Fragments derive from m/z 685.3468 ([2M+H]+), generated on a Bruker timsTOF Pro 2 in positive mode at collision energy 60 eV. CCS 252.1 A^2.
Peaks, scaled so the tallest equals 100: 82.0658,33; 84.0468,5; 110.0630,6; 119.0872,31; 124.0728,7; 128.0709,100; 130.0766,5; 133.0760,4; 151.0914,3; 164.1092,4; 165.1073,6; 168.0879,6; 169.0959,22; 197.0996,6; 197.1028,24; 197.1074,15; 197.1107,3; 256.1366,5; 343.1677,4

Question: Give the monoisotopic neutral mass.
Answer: 342.1692
Question: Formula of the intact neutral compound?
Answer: C18H22N4O3
Question: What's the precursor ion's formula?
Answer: C36H45N8O6+
Question: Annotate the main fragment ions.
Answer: 128.0709 C6H10NO2+; 119.0872 C9H11+; 82.0658 C5H8N+
Question: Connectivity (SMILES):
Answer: CCc1cccc(CC(=O)NC2CC(C(=O)O)CC2n2ccnn2)c1
